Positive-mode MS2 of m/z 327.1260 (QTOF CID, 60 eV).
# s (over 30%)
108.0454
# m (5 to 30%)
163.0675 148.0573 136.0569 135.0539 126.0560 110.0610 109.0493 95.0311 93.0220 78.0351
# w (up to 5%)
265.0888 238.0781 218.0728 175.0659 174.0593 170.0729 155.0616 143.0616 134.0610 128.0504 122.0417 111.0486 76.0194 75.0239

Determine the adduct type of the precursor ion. [M+H]+. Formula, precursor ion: C17H16FN4O2+. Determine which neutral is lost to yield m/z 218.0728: C6H7NO. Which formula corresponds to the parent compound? C17H15FN4O2. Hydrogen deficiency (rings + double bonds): 12. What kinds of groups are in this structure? amide; methoxy; benzene ring; pyridine; pyrazole; aryl fluoride. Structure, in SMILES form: c1(NC(=O)c2cc(OC)ccn2)cnn(-c2ccccc2F)c1C.
